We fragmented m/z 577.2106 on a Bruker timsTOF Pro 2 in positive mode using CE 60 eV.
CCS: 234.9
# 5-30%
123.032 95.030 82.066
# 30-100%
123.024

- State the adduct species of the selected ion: [2M+H]+
- Formula: C14H13FN4O2
- Give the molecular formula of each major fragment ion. 82.066 C5H8N+
- Proposed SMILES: CCC(CC#N)NC(=O)c1noc(-c2ccc(F)cc2)n1
- Proposed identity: N-(1-cyanobutan-2-yl)-5-(4-fluorophenyl)-1,2,4-oxadiazole-3-carboxamide
